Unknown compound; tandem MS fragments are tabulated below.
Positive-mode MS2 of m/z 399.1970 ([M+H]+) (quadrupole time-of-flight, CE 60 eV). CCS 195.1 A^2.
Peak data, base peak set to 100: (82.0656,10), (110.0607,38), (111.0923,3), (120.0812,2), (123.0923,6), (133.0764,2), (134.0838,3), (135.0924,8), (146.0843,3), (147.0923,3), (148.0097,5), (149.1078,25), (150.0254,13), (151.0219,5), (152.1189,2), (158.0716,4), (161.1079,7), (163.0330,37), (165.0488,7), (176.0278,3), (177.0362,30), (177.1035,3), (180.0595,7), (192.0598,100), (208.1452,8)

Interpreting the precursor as [M+H]+ gives M = 399.1970 - 1.0073, i.e. 398.1897 Da.
10 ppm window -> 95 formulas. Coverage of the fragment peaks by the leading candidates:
C17H27FN6O2S -0.8 ppm, 100%
C18H31N4O2PS -2.0 ppm, 100%
C20H26N6OS +2.1 ppm, 100%
C19H31ClN4OS -2.5 ppm, 100%
C19H28ClFN4O2 +3.1 ppm, 99%
Result: C20H26N6OS (+2.1 ppm, RDBE 11). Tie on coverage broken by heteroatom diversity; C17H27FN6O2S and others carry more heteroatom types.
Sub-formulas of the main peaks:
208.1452 C11H18N3O+, loss of C9H9N3S
192.0598 C9H10N3S+, loss of C11H17N3O
165.0488 C8H9N2S+, loss of C12H18N4O
163.0330 C8H7N2S+, loss of C12H20N4O
150.0254 C7H6N2S+, loss of C13H21N4O
149.1078 C9H13N2+, loss of C11H14N4OS
135.0924 C8H11N2+, loss of C12H16N4OS
110.0607 C6H8NO+, loss of C14H19N5S
82.0656 C5H8N+, loss of C15H19N5OS
Fragment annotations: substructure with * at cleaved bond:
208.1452 *C1CC(=O)N(C)C1c1c(C)nn(C)c1C
192.0598 *CNc1ncnc2sc(CC)cc12
165.0488 *c1ncnc2sc(CC)cc12
163.0330 *c1ncnc2sc(CC)cc12
Solution: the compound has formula C20H26N6OS and SMILES CCc1cc2c(NCC3CC(=O)N(C)C3c3c(C)nn(C)c3C)ncnc2s1.
